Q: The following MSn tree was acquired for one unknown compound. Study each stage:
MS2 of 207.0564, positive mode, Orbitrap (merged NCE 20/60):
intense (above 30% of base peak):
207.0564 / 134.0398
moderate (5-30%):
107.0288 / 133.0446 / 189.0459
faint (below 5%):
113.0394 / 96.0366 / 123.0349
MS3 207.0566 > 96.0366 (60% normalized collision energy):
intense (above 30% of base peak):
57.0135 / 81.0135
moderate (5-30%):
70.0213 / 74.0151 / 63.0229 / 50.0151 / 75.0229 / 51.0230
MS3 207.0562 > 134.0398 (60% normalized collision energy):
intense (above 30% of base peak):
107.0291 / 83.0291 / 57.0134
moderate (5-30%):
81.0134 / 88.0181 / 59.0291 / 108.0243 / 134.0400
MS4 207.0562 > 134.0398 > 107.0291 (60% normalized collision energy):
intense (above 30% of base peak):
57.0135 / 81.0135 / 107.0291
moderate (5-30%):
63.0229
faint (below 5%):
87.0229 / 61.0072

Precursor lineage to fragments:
C10H8FN2O2+ -(C4H3N2O2)-> C6H5F+
{"adduct": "[M+H]+", "formula": "C10H7FN2O2", "smiles": "O=C(O)c1cc(-c2ccc(F)cc2)n[nH]1", "name": "5-(4-fluorophenyl)-1H-pyrazole-3-carboxylic acid"}
